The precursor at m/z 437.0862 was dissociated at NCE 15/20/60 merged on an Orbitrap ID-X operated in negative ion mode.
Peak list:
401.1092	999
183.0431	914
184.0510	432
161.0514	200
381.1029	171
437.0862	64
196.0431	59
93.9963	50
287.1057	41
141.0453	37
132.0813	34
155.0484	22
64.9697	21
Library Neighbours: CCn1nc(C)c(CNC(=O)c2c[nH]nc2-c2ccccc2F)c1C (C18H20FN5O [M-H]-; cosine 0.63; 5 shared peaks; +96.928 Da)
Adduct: [M+Cl]-
Candidate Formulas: C12H25ClFN6O2PS (-0.5 ppm), C19H19FN4O3S (+1.5 ppm), C20H12F2N8 (+3.7 ppm), C13H21F3N4O5S (-4.2 ppm), C26H20ClFO (-4.7 ppm); 94 CHNOPSFCl formulas within 5 ppm
Formula: C19H19FN4O3S
Groups: amide, sulfonamide, benzene ring, pyrazole, aryl fluoride
Smiles: c1ccc(C(C)NC(=O)c2cn[nH]c2-c2ccccc2F)cc1S(=O)(=O)NC
